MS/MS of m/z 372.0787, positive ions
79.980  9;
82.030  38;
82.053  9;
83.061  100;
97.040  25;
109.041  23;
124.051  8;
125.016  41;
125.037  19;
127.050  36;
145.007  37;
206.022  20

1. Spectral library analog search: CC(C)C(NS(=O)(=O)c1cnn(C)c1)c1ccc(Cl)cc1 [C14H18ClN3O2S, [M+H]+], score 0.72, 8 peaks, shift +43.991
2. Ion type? [M+H]+
3. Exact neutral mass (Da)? 371.0707
4. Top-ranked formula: C15H18ClN3O4S
5. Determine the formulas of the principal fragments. 206.022 C5H8N3O4S+; 145.007 C4H5N2O2S+; 127.050 C5H7N2O2+; 125.016 C7H6Cl+; 97.040 C4H5N2O+; 83.061 C4H7N2+; 82.053 C4H6N2+; 79.980 H2NO2S+
6. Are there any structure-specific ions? 125.016 = chlorobenzyl
7. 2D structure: Cn1ncc(C(=O)O)c1S(=O)(=O)NC(C)(C)Cc1ccccc1Cl
8. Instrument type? Bruker timsTOF Pro 2
9. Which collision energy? 60 eV
10. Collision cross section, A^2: 177.1
